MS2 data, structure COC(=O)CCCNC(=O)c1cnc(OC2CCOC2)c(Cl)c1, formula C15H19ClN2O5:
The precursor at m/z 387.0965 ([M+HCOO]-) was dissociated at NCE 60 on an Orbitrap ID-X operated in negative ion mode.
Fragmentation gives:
high [>30%]: m/z 44.9977 [CHO2-],127.9902 [C5H3ClNO-]
mid [5-30%]: m/z 41.9980 [CNO-],82.0292 [C4H4NO-],84.0449 [C4H6NO-]
low [<5%]: m/z 154.9771,203.0453 [C10H7N2O3-],309.0636 [C14H14ClN2O4-]
